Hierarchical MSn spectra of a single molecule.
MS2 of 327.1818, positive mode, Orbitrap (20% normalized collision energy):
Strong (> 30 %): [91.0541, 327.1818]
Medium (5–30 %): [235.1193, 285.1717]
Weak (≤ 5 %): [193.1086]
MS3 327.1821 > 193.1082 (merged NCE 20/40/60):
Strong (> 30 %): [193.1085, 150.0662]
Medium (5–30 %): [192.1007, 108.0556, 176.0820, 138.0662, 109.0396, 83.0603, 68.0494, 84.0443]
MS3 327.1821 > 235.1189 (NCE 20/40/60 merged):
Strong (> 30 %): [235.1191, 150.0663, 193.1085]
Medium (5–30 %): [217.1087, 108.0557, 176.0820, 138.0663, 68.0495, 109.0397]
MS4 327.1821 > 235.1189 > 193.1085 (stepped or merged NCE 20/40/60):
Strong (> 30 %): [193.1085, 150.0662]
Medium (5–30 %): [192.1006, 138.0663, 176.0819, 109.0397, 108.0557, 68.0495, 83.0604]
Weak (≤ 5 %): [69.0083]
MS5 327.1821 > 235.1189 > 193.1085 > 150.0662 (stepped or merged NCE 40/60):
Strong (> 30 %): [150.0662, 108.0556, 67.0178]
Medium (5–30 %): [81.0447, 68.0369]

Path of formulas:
C18H23N4O2+ -(C9H10O)-> C9H13N4O+
C18H23N4O2+ -(C7H8)-> C11H15N4O2+ -(C2H2O)-> C9H13N4O+ -(C2H5N)-> C7H8N3O+
{"adduct": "[M+H]+", "formula": "C18H22N4O2", "smiles": "CC(=O)N1CCN(c2nc(C)cc(OCc3ccccc3)n2)CC1"}
